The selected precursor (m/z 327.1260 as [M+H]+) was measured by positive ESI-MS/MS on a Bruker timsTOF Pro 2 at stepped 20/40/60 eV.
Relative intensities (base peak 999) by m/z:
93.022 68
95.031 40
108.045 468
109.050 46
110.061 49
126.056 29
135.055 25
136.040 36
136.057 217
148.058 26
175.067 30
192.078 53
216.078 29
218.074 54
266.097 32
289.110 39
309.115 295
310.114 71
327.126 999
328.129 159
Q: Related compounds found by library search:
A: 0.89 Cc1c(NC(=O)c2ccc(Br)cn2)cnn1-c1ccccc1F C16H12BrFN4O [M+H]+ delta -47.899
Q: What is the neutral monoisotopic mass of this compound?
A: 326.1179
Q: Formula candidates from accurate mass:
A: C17H15FN4O2 (+2.5 ppm), C16H20ClFN2O2 (-3.1 ppm), C13H20F2O7 (+3.1 ppm), C14H19ClF4N2 (+4.4 ppm); 55 CHNOPSFCl formulas within 10 ppm
Q: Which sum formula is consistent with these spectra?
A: C17H15FN4O2
Q: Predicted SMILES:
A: COc1ccnc(C(=O)Nc2cnn(-c3ccccc3F)c2C)c1
